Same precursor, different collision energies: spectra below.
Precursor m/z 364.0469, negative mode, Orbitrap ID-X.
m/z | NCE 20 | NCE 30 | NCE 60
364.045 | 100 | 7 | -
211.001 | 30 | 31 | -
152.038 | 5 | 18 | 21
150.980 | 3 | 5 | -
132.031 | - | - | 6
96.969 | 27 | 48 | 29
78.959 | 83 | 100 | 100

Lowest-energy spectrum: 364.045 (C10H12FN5O7P-) on top. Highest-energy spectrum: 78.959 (O3P-) on top.
1. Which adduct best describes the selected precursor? [M-H]-
2. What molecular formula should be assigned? C10H13FN5O7P
3. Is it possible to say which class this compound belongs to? Nucleosides, nucleotides, and analogues > Purine nucleotides > Purine ribonucleotides
4. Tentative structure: Nc1nc(F)nc2c1ncn2C1OC(COP(=O)(O)O)C(O)C1O
5. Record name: fludarabine phosphate
